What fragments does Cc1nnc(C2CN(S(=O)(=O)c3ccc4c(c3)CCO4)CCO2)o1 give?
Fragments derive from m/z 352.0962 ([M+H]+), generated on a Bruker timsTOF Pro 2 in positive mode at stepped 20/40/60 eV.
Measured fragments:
- short [0-5%]: 152.0828, 111.0560, 107.0497
- medium [5-30%]: 232.0393, 168.0776, 147.0558
- tall [30-100%]: 352.0961, 183.0119, 135.0450, 119.0499, 91.0548
